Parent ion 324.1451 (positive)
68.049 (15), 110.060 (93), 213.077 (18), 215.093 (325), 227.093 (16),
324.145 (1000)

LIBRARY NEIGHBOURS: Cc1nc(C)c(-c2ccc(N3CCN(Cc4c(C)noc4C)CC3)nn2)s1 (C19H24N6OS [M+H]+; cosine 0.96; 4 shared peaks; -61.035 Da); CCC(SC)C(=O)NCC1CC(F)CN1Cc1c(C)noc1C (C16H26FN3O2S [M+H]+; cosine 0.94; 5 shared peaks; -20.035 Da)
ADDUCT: [M+H]+
CANDIDATE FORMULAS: C17H17N5O2 (-1.2 ppm), C12H18ClN9 (+1.4 ppm), C9H19ClFN9O (-2.1 ppm); 18 CHNOPSFCl formulas within 5 ppm
FORMULA: C17H17N5O2
SMILES: c1(CN2CC(O)=C(c3nc4ccccc4[nH]3)C2=N)c(C)noc1C
INSTRUMENT: Orbitrap ID-X
COLLISION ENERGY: NCE 20
